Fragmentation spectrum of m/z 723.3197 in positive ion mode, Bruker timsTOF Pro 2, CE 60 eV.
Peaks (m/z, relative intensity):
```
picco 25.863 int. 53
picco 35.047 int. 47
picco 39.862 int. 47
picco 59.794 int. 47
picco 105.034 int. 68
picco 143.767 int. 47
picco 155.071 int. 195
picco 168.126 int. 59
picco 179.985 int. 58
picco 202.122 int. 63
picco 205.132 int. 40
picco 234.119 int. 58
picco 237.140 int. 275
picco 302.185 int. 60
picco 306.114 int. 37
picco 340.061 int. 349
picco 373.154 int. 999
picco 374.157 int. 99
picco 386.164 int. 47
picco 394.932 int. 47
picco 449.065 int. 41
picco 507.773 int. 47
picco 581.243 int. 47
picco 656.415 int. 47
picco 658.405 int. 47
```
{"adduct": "[2M+Na]+", "formula": "C18H26N2O3S", "smiles": "Cc1ccc(C2CC(C)N(C(=O)N(C)C3CCS(=O)(=O)C3)C2)cc1"}
